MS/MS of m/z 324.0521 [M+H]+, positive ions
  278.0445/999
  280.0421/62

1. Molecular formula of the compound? C12H12F3NO4S
2. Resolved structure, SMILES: O=C(O)C1CCCN1S(=O)(=O)c1cccc(C(F)(F)F)c1
3. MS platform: Bruker timsTOF Pro 2
4. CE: 20 eV
5. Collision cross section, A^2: 160.9
